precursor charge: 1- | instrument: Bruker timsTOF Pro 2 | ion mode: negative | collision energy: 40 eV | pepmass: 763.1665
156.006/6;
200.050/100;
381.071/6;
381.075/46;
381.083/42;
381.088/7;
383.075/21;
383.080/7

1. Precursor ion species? [2M-H]-
2. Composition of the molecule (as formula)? C16H19ClN4O3S
3. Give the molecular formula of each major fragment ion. 200.050 C7H10N3O2S-
4. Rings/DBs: 9
5. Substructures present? sulfonamide; urea; benzene ring; pyridine; aryl chloride
6. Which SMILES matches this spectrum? CC(NC(=O)Nc1ccc(S(=O)(=O)N(C)C)cn1)c1cccc(Cl)c1
